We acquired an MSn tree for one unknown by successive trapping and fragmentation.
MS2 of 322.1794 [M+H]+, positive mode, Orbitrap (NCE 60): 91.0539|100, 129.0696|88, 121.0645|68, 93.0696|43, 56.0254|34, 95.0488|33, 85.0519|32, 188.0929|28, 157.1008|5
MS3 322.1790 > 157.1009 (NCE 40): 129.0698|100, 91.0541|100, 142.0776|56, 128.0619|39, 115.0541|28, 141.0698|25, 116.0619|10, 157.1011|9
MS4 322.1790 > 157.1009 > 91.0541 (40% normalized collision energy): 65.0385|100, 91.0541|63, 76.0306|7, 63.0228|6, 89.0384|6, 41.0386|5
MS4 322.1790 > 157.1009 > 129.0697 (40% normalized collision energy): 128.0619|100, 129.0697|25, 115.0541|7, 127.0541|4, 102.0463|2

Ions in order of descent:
C21H24NO2+ -(C9H11NO2)-> C12H13+ -(C5H6)-> C7H7+
C21H24NO2+ -(C9H11NO2)-> C12H13+ -(C2H4)-> C10H9+
Formula: C21H23NO2
Smiles: CC(Oc1ccccc1)C(=O)N1CC2(CC(c3ccccc3)C2)C1
